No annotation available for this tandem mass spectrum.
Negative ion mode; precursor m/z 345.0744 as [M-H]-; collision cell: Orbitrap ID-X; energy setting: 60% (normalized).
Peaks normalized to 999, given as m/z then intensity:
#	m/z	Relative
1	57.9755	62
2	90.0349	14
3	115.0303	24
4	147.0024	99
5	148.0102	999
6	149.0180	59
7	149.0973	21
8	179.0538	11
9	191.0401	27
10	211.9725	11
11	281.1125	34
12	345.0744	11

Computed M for [M-H]-: 345.0744 + 1.0073 = 346.0817
5 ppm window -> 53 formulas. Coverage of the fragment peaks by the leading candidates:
C14H19FN2O3S2 -1.3 ppm, 98%
C15H12F2N6S +1.3 ppm, 94%
C12H13F3N6OS -2.0 ppm, 97%
C17H18N2O2S2 +2.0 ppm, 98%
Fragment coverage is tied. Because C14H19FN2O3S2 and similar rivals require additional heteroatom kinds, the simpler C17H18N2O2S2 is chosen (+2.0 ppm; RDBE 10).
Going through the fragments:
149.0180 C7H5N2S-, loss of C10H12O2S
148.0102 C7H4N2S-, loss of C10H13O2S
147.0024 C7H3N2S-, loss of C10H14O2S
Rough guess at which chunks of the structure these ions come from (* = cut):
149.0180 *Nc1ccc2ncsc2c1
148.0102 *Nc1ccc2ncsc2c1
147.0024 *Nc1ccc2ncsc2c1
So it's Cc1cc(C)c(C)c(S(=O)(=O)Nc2ccc3ncsc3c2)c1C, which fits C17H18N2O2S2.
